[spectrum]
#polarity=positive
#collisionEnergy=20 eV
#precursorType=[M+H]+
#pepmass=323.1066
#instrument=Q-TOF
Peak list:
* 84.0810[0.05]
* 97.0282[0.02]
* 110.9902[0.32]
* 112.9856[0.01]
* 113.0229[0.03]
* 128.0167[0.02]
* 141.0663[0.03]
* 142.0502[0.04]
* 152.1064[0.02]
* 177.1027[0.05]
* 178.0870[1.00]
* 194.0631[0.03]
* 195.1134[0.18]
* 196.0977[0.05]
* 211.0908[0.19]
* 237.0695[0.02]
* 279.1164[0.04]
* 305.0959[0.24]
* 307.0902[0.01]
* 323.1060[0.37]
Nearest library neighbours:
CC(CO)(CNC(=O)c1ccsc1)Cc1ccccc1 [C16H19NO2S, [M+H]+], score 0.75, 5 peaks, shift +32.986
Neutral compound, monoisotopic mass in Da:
322.0987
Candidate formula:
C15H18N2O4S
double_bond_equivalents:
8
Substructure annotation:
carboxylic acid; amide; piperidine; thiophene
Proposed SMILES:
O=C(NC1CCN(C(=O)C2(C(=O)O)CC2)CC1)c1ccsc1
Molecule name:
1-[4-(thiophene-3-amido)piperidine-1-carbonyl]cyclopropane-1-carboxylic acid
